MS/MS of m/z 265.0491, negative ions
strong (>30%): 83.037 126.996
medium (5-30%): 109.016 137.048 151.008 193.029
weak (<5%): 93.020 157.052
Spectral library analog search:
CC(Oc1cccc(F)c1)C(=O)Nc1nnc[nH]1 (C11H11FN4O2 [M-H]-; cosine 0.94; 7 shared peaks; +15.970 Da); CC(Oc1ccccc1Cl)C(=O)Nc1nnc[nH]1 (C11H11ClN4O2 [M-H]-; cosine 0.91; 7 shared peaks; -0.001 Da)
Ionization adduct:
[M-H]-
Monoisotopic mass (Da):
266.0571
Which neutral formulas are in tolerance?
C9H12F6S (-0.1 ppm), C11H11ClN4O2 (-2.5 ppm), C9H16ClN2O3P (-8.8 ppm), C10H16Cl2N2O2 (-9.4 ppm); 39 CHNOPSFCl formulas within 10 ppm
Molecular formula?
C11H11ClN4O2
Annotated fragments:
137.048 C5H5N4O-, 126.996 C6H4ClO-, 109.016 C3HN4O-, 83.037 C2H3N4-
functional_groups:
amide, benzene ring, aryl chloride
Identify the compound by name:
2-(3-chlorophenoxy)-N-(4H-1,2,4-triazol-3-yl)propanamide
Resolved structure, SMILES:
O(c1cccc(Cl)c1)C(C)C(=O)Nc1nnc[nH]1
Which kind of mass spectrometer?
Bruker timsTOF Pro 2
Energy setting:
40 eV
CCS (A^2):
159.9
